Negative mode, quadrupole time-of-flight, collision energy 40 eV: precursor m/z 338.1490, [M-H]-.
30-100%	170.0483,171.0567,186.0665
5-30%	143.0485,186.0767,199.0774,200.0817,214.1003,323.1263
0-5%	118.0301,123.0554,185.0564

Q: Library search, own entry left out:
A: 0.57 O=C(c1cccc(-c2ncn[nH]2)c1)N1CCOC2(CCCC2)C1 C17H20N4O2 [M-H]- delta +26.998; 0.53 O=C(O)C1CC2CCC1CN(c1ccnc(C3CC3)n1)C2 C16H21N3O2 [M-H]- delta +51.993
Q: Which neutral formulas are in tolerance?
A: C17H20F3N3O (+1.3 ppm), C13H22N7O2P (-2.9 ppm), C9H21F4N5O4 (+9.8 ppm); 45 CHNOPSFCl formulas within 10 ppm
Q: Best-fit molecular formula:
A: C17H20F3N3O
Q: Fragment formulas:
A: 323.1263 C16H16F3N3O-, 214.1003 C12H12N3O-, 200.0817 C11H10N3O-, 186.0665 C10H8N3O-, 171.0567 C10H7N2O-, 170.0483 C10H6N2O-
Q: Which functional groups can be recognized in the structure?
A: methoxy; secondary amine; benzene ring; pyrazole; trifluoromethyl
Q: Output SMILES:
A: C(NCc1c[nH]nc1-c1ccc(OC)cc1)C1(C(F)(F)F)CCC1
